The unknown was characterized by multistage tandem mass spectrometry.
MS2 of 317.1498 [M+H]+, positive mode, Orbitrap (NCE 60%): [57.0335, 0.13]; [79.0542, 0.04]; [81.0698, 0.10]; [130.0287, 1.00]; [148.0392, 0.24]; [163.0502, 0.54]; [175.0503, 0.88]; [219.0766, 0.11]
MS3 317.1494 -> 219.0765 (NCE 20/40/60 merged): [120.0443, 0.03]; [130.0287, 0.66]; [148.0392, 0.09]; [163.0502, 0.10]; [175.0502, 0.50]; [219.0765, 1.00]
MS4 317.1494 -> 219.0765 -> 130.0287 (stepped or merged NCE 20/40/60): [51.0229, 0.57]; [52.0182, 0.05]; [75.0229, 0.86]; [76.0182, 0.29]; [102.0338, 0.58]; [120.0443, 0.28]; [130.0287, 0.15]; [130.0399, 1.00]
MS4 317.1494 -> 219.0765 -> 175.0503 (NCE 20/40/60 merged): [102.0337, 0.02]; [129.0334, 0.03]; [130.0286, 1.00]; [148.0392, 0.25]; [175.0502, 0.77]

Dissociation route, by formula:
C17H21N2O4+ -(C6H10O)-> C11H11N2O3+ -(C2H4O)-> C9H7N2O2+
formula: C17H20N2O4
smiles: O=c1[nH]n(CC2COC3(CCCCC3)O2)c(=O)c2ccccc12
